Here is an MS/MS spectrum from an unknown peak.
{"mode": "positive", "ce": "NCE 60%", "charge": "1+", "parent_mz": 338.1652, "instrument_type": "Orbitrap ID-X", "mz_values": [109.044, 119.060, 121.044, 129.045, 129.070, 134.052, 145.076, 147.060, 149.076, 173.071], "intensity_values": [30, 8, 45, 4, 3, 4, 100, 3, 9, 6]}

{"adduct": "[M+H]+", "formula": "C20H20FN3O", "smiles": "Cc1cccn2c(CC(=O)NCC3(c4ccc(F)cc4)CC3)cnc12"}
